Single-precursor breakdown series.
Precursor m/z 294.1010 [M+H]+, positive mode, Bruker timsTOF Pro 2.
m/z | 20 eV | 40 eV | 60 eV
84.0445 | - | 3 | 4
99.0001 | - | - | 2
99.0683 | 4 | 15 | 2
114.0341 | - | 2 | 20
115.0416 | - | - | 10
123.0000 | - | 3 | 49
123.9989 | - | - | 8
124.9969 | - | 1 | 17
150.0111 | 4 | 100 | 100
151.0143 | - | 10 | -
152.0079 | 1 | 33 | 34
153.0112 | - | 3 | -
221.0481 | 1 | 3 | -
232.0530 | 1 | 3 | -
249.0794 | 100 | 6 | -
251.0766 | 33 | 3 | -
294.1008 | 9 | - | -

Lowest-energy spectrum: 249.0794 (C13H14ClN2O+) on top. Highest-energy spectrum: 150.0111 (C8H5ClN+) on top.
{"formula": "C14H16ClN3O2", "smiles": "CC1OCCN(Cc2ccc(Cl)cc2C#N)C1C(N)=O", "name": "(2R,3S)-4-[(4-chloro-2-cyanophenyl)methyl]-2-methylmorpholine-3-carboxamide"}
